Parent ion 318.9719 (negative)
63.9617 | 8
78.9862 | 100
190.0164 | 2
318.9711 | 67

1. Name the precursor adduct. [M-H]-
2. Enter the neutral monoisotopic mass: 319.9789
3. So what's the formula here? C11H10Cl2N2O3S
4. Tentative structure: CC(c1nc(-c2ccc(Cl)cc2Cl)no1)S(C)(=O)=O
5. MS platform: Bruker timsTOF Pro 2
6. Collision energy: 20/40/60 eV combined
7. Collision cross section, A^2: 168.8
